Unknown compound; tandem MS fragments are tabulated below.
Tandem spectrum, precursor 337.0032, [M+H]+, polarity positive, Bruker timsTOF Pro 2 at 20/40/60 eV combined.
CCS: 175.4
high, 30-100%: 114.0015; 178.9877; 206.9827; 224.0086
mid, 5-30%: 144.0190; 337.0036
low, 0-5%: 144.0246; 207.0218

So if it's [M+H]+, the molecule itself is 337.0032 - 1.0073 = 335.9959 Da.
Mass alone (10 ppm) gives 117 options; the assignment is C12H8ClF3N2O2S, error +3.6 ppm, RDBE 8.
Proposed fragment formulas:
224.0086 C8H6ClF3NO+, loss of C4H3NOS
178.9877 C7H3ClF3+, loss of C5H6N2O2S
The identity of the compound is O=C(NCc1csc(=O)[nH]1)c1ccc(Cl)c(C(F)(F)F)c1, formula C12H8ClF3N2O2S.
